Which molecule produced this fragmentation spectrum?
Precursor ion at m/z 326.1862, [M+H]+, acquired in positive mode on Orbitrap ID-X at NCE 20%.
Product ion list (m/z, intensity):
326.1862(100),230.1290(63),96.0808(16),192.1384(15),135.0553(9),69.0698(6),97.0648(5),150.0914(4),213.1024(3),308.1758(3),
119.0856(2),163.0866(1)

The [M+H]+ assignment implies a neutral mass of 326.1862 - 1.0073 = 325.1789 Da.
Entry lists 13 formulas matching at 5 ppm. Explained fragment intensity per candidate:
C19H23N3O2 -0.3 ppm, 100%
C9H21F2N9O2 +0.9 ppm, 88%
C12H20FN9O +4.4 ppm, 98%
C19H23N3O2 was retained as the molecular formula: -0.3 ppm, RDBE 10, best fragment agreement.
Fragments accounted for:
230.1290 C13H16N3O+, loss of C6H8O
213.1024 C13H13N2O+, loss of C6H11NO
192.1384 C12H18NO+, loss of C7H6N2O
150.0914 C9H12NO+, loss of C10H12N2O
135.0553 C7H7N2O+, loss of C12H17NO
97.0648 C6H9O+, loss of C13H15N3O
96.0808 C6H10N+, loss of C13H14N2O2
69.0698 C5H9+, loss of C14H15N3O2
Observed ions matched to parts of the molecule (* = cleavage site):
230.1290 *N1CC2CCC2(Nc2nc3ccccc3o2)C1
213.1024 *CC1CCC1(C*)Nc1nc2ccccc2o1
192.1384 *C12CCC1CN(C(=O)C1CCCC1)C2
135.0553 *Nc1nc2ccccc2o1
Structure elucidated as O=C(C1CCCC1)N1CC2CCC2(Nc2nc3ccccc3o2)C1; its formula is C19H23N3O2.
